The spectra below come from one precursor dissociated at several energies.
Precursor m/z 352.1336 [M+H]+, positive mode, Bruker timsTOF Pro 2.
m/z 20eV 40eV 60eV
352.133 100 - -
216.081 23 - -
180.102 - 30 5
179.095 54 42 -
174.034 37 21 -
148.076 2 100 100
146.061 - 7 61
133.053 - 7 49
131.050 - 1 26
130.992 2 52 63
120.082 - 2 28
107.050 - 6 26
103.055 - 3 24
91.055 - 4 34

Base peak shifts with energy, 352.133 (C16H22N3O4S+) first, then 148.076 (C9H10NO+) at the top of the ramp.
Fragments: 180.102 C10H14NO2+, 179.095 C10H13NO2+, 148.076 C9H10NO+, 146.061 C9H8NO+, 133.053 C8H7NO+, 131.050 C9H7O+, 130.992 C3H3N2O2S+, 120.082 C8H10N+
Formula: C16H21N3O4S
Smiles: CC(C)n1cc(S(=O)(=O)N2CCOC(c3cccc(O)c3)C2)cn1
